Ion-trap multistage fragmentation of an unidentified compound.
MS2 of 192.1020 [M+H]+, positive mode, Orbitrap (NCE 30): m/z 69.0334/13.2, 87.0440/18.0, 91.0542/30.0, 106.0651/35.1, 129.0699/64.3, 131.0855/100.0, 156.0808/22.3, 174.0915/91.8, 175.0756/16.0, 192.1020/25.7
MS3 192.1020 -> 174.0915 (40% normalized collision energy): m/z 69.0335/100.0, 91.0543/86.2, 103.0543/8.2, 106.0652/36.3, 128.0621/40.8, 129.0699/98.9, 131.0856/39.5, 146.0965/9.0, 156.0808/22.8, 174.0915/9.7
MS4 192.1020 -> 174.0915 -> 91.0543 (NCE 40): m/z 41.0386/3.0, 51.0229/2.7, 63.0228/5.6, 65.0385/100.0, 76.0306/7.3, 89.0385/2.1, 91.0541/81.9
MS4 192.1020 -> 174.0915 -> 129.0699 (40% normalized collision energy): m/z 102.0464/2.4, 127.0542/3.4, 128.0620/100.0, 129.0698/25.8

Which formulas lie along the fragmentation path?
C11H14NO2+ -(H2O)-> C11H12NO+ -(C4H5NO)-> C7H7+
C11H14NO2+ -(H2O)-> C11H12NO+ -(CH3NO)-> C10H9+
{"formula": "C11H13NO2", "smiles": "O=C(O)C1CCNC1c1ccccc1", "name": "2-phenylpyrrolidine-3-carboxylic acid"}
